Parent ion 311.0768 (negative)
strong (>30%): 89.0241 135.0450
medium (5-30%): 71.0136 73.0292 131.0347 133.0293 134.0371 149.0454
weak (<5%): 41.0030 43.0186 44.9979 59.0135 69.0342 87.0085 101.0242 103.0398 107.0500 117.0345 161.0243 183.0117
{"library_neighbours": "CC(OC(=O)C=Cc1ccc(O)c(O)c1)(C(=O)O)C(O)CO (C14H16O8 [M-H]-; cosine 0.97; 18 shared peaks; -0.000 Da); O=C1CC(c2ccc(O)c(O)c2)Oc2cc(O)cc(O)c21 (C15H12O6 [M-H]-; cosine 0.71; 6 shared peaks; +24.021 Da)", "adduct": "[M-H]-", "candidate_formulas": "C14H16O8 (-1.4 ppm), C9H13N8O3P (-2.4 ppm), C11H16F3N2O3P (-3.2 ppm), C15H20O3S2 (-4.2 ppm); 28 CHNOPSFCl formulas within 5 ppm", "formula": "C14H16O8", "precursor_ion": "C14H15O8-", "smiles": "CC(O)(C(=O)O)C(O)COC(=O)C=Cc1ccc(O)c(O)c1", "name": "4-[(E)-3-(3,4-dihydroxyphenyl)prop-2-enoyl]oxy-2,3-dihydroxy-2-methylbutanoic acid", "reported_from": "Bidens pilosa", "instrument": "Orbitrap ID-X", "collision_energy": "NCE 60%"}
